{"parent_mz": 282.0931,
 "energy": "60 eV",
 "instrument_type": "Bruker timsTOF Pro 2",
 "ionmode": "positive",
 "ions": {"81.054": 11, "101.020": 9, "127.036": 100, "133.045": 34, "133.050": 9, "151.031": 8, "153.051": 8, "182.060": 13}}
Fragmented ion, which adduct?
[M+H-CH3OH]+
Candidate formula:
C15H17F2NO4
Structural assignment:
O=C(O)CN(CCOC)C(=O)C1CC1c1c(F)cccc1F
